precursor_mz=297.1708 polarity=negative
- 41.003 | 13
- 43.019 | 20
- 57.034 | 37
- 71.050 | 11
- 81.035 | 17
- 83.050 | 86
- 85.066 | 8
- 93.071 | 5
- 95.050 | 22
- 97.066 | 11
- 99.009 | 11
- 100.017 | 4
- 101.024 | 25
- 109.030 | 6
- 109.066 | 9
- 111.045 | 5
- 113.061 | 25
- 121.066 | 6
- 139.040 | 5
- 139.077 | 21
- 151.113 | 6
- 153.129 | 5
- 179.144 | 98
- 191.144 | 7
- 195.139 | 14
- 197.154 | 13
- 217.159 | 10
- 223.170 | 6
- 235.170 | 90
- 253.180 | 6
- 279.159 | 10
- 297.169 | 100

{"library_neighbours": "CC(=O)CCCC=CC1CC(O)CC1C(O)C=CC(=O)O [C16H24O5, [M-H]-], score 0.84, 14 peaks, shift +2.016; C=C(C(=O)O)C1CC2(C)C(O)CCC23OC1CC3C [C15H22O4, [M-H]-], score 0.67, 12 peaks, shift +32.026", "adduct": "[M-H]-", "formula": "C16H26O5", "np_class": "Fatty acids / Eicosanoids", "groups": "carboxylic acid; alcohol", "smiles": "C(CC=CC1CC(O)CC1C(O)C=CC(=O)O)CC(C)O", "name": "4-Epi-7-epi-brefeldin A seco-acid", "reported_from": "Penicillium dodgei", "instrument": "Orbitrap ID-X", "collision_energy": "NCE 30"}
